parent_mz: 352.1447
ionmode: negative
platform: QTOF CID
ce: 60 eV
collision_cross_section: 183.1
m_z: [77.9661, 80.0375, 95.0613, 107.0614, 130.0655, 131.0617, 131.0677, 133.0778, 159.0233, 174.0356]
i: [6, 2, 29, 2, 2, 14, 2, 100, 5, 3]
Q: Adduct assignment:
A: [M-H]-
Q: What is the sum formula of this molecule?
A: C15H23N5O3S
Q: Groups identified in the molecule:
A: methoxy, sulfonamide, pyrrolidine, imidazole, pyrazole
Q: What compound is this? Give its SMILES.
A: COC1CC(c2nc(C)c(C)[nH]2)N(S(=O)(=O)c2c(C)cnn2C)C1
Q: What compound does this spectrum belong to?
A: 2-[(2S,4R)-1-[(1,4-dimethyl-1H-pyrazol-5-yl)sulfonyl]-4-methoxypyrrolidin-2-yl]-4,5-dimethyl-1H-imidazole
